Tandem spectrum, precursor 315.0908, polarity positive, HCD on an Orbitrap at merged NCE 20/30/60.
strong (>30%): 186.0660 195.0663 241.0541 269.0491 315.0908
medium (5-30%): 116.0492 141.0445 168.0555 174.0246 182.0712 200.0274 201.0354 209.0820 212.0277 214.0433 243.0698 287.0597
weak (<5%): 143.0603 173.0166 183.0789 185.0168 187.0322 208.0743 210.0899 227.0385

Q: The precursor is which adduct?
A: [M+H]+
Q: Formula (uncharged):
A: C15H14N4O2S
Q: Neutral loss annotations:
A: C2H4 (ethylene) to 287.0597, C2H6O (ethanol) to 269.0491
Q: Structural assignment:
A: CCOC(=O)CSc1ncnc2c1cnn2-c1ccccc1
